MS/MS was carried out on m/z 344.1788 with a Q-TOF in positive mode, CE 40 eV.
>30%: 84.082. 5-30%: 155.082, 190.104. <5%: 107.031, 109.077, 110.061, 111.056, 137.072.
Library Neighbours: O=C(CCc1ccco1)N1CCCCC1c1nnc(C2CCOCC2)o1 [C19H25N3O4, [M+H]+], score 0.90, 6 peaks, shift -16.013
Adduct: [M+H]+
Formula: C16H23F2N3O3
Diagnostic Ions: 84.082 = tetrahydropyridinium (piperidine type)
Smiles: CC(F)(F)CC(=O)N1CCCCC1c1nnc(C2CCOCC2)o1
